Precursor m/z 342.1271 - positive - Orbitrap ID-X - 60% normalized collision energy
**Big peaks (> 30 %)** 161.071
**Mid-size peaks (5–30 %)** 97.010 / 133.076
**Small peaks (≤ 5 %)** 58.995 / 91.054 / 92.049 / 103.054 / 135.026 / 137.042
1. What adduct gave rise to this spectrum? [M+H]+
2. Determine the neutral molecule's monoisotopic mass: 341.1198
3. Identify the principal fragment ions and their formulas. 161.071 C9H9N2O+; 137.042 C8H9S+; 133.076 C8H9N2+; 97.010 C5H5S+; 92.049 C6H6N+
4. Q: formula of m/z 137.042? C8H9S+
5. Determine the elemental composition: C18H19N3O2S
6. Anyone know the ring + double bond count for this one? 11
7. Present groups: amide, benzene ring, pyrrolidine, thiophene, imidazole
8. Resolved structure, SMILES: Cn1c(=O)n(CC(=O)N2CCCC2c2ccsc2)c2ccccc21
